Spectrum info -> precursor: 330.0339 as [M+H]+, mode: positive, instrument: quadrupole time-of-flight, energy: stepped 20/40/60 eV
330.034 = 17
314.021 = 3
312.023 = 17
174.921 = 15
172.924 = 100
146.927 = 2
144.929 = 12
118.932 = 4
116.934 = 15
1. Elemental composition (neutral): C13H16BrNO4
2. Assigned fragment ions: 312.023 C13H15BrNO3+, 172.924 C5H2BrO2+, 116.934 C3H2Br+
3. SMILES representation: O=C(O)CC1CCCN(C(=O)c2coc(Br)c2)CC1
